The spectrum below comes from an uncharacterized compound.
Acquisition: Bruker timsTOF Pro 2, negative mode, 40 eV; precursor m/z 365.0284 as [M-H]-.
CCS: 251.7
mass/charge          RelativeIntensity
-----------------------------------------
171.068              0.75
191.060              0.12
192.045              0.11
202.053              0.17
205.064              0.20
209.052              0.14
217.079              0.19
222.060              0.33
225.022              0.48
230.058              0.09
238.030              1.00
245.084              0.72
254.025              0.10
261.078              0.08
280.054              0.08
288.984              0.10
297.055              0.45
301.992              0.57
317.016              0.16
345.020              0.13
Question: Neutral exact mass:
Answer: 366.0354
Question: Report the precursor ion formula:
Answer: C15H11ClFN4O2S-
Question: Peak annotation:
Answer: 345.020 C15H10ClN4O2S-; 171.068 C9H7N4-
Question: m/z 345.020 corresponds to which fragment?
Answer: C15H10ClN4O2S-
Question: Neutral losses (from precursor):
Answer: FH (hydrogen fluoride) to 345.020
Question: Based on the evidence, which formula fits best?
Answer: C15H12ClFN4O2S
Question: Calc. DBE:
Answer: 11
Question: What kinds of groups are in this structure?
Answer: aniline nitrogen, sulfonamide, benzene ring, aryl fluoride, aryl chloride
Question: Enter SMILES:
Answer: Cc1nc(-c2cccc(NS(=O)(=O)c3c(F)cccc3Cl)c2)n[nH]1
